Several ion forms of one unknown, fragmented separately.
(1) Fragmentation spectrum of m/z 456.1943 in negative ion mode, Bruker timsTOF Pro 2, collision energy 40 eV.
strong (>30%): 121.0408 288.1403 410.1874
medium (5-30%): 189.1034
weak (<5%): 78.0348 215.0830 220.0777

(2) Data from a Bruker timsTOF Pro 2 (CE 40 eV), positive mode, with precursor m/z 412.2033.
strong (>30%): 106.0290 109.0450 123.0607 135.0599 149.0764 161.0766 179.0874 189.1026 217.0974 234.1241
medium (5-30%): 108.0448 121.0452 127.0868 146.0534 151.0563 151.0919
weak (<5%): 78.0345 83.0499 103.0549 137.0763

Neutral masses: 411.1961 from 456.1943 as [M+HCOO]-; 411.1960 from 412.2033 as [M+H]+.
Formula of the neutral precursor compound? C23H26FN3O3. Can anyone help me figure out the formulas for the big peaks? from the [M+HCOO]- precursor, 410.1874 C23H25FN3O3-; 288.1403 C17H19FNO2-; 220.0777 C12H11FNO2-; 189.1034 C11H13N2O-; 121.0408 C6H5N2O-. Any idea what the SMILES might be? O=C(NC1(c2ccc(F)cc2)CCOCC1)C1CCN(C(=O)c2cccnc2)CC1.
